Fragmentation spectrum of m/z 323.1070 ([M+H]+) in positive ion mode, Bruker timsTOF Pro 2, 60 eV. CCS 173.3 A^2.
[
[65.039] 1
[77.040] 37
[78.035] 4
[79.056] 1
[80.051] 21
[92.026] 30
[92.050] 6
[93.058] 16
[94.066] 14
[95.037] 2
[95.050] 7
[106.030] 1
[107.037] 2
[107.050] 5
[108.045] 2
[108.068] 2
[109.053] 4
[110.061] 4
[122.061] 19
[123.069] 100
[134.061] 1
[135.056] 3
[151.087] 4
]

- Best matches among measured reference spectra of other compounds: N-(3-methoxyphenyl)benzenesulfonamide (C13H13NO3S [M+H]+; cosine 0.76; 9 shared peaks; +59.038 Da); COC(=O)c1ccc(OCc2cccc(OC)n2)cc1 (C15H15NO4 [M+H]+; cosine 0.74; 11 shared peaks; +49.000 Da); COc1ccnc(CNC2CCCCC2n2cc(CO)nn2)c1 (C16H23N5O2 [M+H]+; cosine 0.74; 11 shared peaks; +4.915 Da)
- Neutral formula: C15H18N2O4S
- Substructure-indicative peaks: 77.040 = phenyl
- Give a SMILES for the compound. COc1ccc(S(=O)(=O)N(C)Cc2cc(OC)ccn2)cc1
- What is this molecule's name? 4-methoxy-N-[(4-methoxypyridin-2-yl)methyl]-N-methylbenzene-1-sulfonamide
